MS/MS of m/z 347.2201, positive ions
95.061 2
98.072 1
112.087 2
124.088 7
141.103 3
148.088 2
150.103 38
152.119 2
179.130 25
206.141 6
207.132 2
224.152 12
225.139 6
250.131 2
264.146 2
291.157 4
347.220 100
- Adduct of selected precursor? [M+H]+
- Possible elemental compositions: C22H31FS (-0.7 ppm), C17H26N6O2 (+3.2 ppm), C17H34N2OS2 (+4.5 ppm), C17H28F6 (+9.5 ppm); 27 CHNOPSFCl formulas within 10 ppm
- Which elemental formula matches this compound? C17H26N6O2
- Can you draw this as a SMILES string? CCc1nc2n(n1)CC(NCC(=O)Nc1cc(C(C)(C)C)no1)CC2
- MS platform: Bruker timsTOF Pro 2
- CE: stepped 20/40/60 eV
- Collision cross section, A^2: 184.0
